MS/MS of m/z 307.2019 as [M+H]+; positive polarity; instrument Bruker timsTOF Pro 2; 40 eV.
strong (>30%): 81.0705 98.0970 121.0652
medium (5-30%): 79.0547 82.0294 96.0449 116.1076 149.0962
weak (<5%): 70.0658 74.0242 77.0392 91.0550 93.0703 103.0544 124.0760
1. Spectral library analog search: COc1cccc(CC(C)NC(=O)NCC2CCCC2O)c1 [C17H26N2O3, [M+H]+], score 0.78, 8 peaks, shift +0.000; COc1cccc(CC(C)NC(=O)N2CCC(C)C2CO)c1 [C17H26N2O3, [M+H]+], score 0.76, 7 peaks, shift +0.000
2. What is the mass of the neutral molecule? 306.1943
3. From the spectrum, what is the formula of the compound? C17H26N2O3
4. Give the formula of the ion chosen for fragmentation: C17H27N2O3+
5. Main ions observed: 121.0652 C8H9O+; 98.0970 C6H12N+; 81.0705 C6H9+
6. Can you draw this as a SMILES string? CCOc1ccc(CCNC(=O)N2CC(O)CCC2C)cc1
